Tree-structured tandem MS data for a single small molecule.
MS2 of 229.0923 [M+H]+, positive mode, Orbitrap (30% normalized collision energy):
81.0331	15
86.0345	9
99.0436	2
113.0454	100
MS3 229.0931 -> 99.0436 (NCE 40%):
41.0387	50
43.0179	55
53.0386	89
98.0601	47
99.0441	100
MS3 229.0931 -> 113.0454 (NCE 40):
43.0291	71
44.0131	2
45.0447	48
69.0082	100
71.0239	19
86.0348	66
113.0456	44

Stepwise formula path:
C8H13N4O4+ -(C3H6N4O2)-> C5H7O2+
C8H13N4O4+ -(C5H8O3)-> C3H5N4O+
1. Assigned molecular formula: C8H12N4O4
2. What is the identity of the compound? Decitabine
3. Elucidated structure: Nc1ncn(C2CC(O)C(CO)O2)c(=O)n1
